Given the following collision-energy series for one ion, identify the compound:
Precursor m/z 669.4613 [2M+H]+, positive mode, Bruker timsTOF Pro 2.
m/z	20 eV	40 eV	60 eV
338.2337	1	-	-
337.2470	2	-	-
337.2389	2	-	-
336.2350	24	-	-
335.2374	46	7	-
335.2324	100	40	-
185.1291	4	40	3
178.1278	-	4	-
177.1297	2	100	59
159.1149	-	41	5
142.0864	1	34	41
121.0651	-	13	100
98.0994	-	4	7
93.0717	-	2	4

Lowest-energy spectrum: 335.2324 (C19H31N2O3+) on top. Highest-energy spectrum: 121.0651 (C8H9O+) on top.
fragments: 335.2324 C19H31N2O3+, 185.1291 C9H17N2O2+, 177.1297 C12H17O+, 142.0864 C7H12NO2+, 121.0651 C8H9O+
formula: C19H30N2O3
smiles: c1cc(C(C)NC(=O)N2CCC(C(C)O)C2)ccc1OCC(C)C
